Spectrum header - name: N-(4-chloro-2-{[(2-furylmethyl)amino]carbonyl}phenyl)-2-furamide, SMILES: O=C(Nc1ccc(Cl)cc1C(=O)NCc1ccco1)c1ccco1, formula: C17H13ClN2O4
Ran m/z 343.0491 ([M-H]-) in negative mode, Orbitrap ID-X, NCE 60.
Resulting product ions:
> 30 %	41.9980 [CNO-], 67.0183 [C4H3O-], 151.9900 [C7H3ClNO-], 194.9956 [C8H4ClN2O2-]
5–30 %	41.0027 [C2HO-], 49.0078 [C4H-], 96.0448 [C5H6NO-], 116.0135 [C7H2NO-], 192.0211 [C10H7ClNO-], 217.0163 [C11H6ClN2O-], 245.0113 [C12H6ClN2O2-], 275.0219 [C13H8ClN2O3-]
